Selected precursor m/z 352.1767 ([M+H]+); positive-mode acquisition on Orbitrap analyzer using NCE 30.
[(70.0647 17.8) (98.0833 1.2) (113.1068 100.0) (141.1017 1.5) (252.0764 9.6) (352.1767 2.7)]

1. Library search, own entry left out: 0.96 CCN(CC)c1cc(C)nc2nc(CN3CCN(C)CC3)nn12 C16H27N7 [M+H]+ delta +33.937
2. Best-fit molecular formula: C19H21N5O2
3. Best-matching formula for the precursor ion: C19H22N5O2+
4. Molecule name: pirenzepine
5. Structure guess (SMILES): CN1CCN(CC(=O)N2c3ccccc3C(=O)Nc3cccnc32)CC1
